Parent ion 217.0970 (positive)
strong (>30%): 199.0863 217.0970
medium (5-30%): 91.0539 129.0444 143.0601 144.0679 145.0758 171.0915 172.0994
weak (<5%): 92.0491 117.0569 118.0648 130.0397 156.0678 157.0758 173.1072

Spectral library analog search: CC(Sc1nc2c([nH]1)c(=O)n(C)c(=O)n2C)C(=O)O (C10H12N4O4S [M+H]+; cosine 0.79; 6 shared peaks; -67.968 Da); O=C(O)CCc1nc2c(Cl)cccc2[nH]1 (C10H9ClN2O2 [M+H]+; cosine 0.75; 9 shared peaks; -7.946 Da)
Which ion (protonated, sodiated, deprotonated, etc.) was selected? [M+H]+
Candidate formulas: C12H12N2O2 (-0.7 ppm), C9H16ClF3 (+2.1 ppm), C7H13ClN6 (+3.2 ppm)
Formula: C12H12N2O2
Fragment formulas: 199.0863 C12H11N2O+; 171.0915 C11H11N2+; 145.0758 C9H9N2+; 144.0679 C9H8N2+; 143.0601 C9H7N2+
Identify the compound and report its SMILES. CC(Cc1cnc2ccccc2n1)C(=O)O
Instrument: Orbitrap ID-X
CE: merged NCE 20/45/60
